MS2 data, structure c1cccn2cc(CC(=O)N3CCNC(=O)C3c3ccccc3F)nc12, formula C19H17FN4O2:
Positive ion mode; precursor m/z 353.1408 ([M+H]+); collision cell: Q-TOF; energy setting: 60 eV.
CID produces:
78.034:7 105.045:37 124.056:4[C7H7FN+] 131.061:100[C8H7N2+] 158.071:3[C9H8N3+] 159.055:10[C9H7N2O+]
